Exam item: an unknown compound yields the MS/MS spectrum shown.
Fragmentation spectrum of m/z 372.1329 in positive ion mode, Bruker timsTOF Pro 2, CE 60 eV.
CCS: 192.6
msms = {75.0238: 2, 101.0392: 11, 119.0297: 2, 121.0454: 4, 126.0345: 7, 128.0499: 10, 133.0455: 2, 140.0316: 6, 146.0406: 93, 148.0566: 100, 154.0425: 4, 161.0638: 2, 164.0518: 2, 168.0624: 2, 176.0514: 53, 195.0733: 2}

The [M+H]+ assignment implies a neutral mass of 372.1329 - 1.0073 = 371.1256 Da.
Elemental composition C20H16F3N3O (+2.9 ppm, RDBE 13), picked from 94 formulas within 10 ppm.
Diagnostic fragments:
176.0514 C10H7FNO+, loss of C10H10F2N2
146.0406 C9H5FN+, loss of C11H12F2N2O
128.0499 C9H6N+, loss of C11H11F3N2O
Matched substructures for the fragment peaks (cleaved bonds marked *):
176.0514 *C(=O)c1cnc2ccc(F)cc2c1
146.0406 *c1cnc2ccc(F)cc2c1
128.0499 *c1ccc2ncc(*)cc2c1
The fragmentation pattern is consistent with O=C(c1cnc2ccc(F)cc2c1)N1CCN(c2cc(F)ccc2F)CC1, formula C20H16F3N3O.
